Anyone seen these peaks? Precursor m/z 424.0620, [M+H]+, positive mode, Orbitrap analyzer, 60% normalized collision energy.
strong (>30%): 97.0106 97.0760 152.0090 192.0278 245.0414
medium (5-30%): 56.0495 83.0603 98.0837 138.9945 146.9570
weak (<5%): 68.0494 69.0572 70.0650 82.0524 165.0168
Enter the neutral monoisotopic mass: 423.0545. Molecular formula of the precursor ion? C18H19FN3O2S3+. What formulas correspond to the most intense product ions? 245.0414 C9H13N2O2S2+, 192.0278 C10H7FNS+, 98.0837 C5H10N2+, 97.0760 C5H9N2+, 56.0495 C3H6N+. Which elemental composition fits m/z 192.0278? C10H7FNS+. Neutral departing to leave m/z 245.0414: C9H6FNS. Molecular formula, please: C18H18FN3O2S3. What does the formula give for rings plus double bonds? 11. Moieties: tertiary amine; sulfonamide; benzene ring; piperazine; thiophene; thiazole; aryl fluoride. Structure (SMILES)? O=S(=O)(c1cccs1)N1CCN(Cc2nc(-c3ccc(F)cc3)cs2)CC1.
